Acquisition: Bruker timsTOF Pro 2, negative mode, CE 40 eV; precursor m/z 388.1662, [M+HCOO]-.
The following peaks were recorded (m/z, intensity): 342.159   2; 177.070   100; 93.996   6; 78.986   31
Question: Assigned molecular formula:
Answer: C14H25N5O3S
Question: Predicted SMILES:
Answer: C(C)(NC(=O)NC1CCN(S(C)(=O)=O)CC1)c1cnn(C)c1C
